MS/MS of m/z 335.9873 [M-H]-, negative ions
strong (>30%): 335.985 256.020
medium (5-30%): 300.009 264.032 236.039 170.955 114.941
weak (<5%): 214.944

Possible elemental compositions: C10H5FN7O2PS (-0.4 ppm), C11H4F5N3O2S (+0.4 ppm), C12H13Cl2NO4S (+1.0 ppm), C8H14ClFNO6PS (-1.9 ppm), C11HF6N3O3 (+7.0 ppm); 100 CHNOPSFCl formulas within 10 ppm
MolecularFormula: C12H13Cl2NO4S
Interpreted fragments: 300.009 C12H11ClNO4S-; 264.032 C12H10NO4S-; 256.020 C11H11ClNO2S-; 170.955 C6H2ClNOS-; 114.941 C4ClS-
Give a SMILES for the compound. O=C(O)CN(C(=O)c1cc(Cl)sc1Cl)C1CCOCC1
What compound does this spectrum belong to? 2-[1-(2,5-dichlorothiophen-3-yl)-N-(oxan-4-yl)formamido]acetic acid
Instrument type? Bruker timsTOF Pro 2
Collision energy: stepped 20/40/60 eV
CCS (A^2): 184.5
